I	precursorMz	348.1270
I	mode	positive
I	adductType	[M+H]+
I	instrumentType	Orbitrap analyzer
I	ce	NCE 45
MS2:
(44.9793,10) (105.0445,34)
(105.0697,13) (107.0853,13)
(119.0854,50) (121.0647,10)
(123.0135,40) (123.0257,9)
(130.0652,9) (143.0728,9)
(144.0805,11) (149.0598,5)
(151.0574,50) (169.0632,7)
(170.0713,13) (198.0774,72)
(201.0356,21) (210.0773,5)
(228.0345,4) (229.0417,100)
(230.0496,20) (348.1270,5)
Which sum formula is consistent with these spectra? C19H17N5S
What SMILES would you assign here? Cc1ccc(C)c(CSc2ccc3nnc(-c4cccnc4)n3n2)c1
